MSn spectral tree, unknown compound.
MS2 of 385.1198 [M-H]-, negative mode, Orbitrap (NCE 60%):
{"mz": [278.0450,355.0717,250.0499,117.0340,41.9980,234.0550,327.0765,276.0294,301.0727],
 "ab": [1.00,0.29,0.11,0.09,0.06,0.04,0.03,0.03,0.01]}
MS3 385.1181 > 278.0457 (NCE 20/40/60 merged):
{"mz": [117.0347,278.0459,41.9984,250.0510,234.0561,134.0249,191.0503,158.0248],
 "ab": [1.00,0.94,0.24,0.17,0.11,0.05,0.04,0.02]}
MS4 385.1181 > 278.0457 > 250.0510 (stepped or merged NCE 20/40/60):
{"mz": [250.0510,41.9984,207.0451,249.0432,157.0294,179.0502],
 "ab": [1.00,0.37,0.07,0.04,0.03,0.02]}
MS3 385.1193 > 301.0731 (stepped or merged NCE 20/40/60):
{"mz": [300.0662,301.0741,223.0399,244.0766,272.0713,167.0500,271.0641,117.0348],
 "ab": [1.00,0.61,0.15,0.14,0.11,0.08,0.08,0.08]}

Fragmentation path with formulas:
C23H17N2O4- -(C7H9N)-> C16H8NO4- -(CO)-> C15H8NO3-
Formula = C23H18N2O4
Class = Phenylpropanoids and polyketides > Flavonoids
Smiles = CCOc1ccccc1-c1cc(=O)c2ccc(NC(=O)c3ccncc3)cc2o1
